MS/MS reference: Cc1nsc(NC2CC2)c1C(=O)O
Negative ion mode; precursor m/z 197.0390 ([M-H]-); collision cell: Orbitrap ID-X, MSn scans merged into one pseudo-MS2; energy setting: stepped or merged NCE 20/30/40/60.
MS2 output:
40.0190=196(C2H2N-) 56.9800=109 57.9754=33 65.0143=119 70.9833=163 71.9911=999 80.0503=31 81.0456=21
96.9864=56(C3HN2S-) 98.0065=86(C4H4NS-) 112.0097=214(C4H4N2S-) 113.0175=876(C4H5N2S-) 117.0456=133 153.0487=206(C7H9N2S-) 161.0351=134 197.0385=34(C8H9N2O2S-)
